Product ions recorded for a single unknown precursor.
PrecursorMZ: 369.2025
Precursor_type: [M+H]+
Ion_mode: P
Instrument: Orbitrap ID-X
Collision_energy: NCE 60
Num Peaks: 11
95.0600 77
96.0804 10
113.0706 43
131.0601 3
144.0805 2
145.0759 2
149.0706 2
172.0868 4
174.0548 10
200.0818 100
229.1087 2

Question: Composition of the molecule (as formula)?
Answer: C19H24N6O2
Question: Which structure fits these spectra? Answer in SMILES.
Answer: Cc1cc(C)n(-c2ccc(C(=O)N3CCC(N4CCNC4=O)CC3)cn2)n1
